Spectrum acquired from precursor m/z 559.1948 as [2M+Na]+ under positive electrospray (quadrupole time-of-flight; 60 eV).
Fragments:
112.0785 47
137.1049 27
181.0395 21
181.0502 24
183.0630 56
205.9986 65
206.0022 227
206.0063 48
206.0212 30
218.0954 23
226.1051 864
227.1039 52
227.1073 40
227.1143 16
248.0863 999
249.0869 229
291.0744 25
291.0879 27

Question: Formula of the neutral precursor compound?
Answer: C13H14F2N2O2
Question: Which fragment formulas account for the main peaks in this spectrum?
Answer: 206.0022 C8H3F2NNaO2+
Question: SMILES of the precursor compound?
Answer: CCN1C(=O)NC2CC1(C)Oc1c(F)cc(F)cc12
